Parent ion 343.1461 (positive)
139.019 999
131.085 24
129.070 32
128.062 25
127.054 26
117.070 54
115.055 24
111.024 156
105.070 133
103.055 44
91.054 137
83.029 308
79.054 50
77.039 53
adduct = [M+H]+
formula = C19H19FN2O3
precursor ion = C19H20FN2O3+
fragments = 139.019 C7H4FO2+; 111.024 C6H4FO+; 83.029 C5H4F+
smiles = CN1C(=O)CC(CNC(=O)c2ccc(O)cc2F)C1c1ccccc1
instrument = Bruker timsTOF Pro 2
collision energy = 60 eV
ccs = 181.4
